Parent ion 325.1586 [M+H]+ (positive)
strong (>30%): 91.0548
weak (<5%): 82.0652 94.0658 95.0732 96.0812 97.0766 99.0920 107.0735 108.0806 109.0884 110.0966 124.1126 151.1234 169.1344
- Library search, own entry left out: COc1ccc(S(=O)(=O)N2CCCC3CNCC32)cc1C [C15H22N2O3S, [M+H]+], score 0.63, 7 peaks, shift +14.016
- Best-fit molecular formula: C16H24N2O3S
- Assign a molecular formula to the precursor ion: C16H25N2O3S+
- Peak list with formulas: 110.0966 C7H12N+; 96.0812 C6H10N+; 91.0548 C7H7+
- Substructure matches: alcohol, tertiary amine, sulfonamide, benzene ring, piperazine
- 2D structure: O=S(=O)(Cc1ccccc1)N1CCN(CC(O)C2CC2)CC1
- MS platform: Bruker timsTOF Pro 2
- Collision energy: 40 eV
- Collision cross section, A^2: 178.1
